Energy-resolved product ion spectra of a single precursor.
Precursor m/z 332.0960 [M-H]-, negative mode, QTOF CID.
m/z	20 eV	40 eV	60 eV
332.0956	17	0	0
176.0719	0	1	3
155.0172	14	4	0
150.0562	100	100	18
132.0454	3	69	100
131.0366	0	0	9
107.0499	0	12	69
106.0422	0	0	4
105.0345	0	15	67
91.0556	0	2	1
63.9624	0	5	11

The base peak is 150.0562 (C8H8NO2-) when the collision energy is low and 132.0454 (C8H6NO-) when it is high.
Fragments	155.0172 C7H7O2S-, 150.0562 C8H8NO2-, 132.0454 C8H6NO-, 107.0499 C7H7O-, 105.0345 C7H5O-, 63.9624 O2S-
Formula	C17H19NO4S
Smiles	Cc1ccc(O)c(C(=O)NCCS(=O)(=O)Cc2ccccc2)c1
